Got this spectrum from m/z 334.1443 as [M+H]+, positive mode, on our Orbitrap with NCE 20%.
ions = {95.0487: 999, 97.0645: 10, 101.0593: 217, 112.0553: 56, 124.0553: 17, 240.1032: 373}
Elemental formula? C18H20FNO4
Which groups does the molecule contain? amide, benzene ring, furan, aryl fluoride
Structure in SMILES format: C1COC(C)C(C(=O)N(Cc2ccc(C)o2)c2ccc(F)cc2)O1
